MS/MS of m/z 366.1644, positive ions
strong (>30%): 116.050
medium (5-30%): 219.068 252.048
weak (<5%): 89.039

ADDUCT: [M+H]+
FORMULA: C21H23N3OS
GROUPS: amide, tertiary amine, nitrile, thioether, benzene ring, piperazine
SMILES: CCN1CCN(C(=O)c2ccccc2SCc2ccc(C#N)cc2)CC1
INSTRUMENT: Bruker timsTOF Pro 2
COLLISION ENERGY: 40 eV
CCS: 183.8
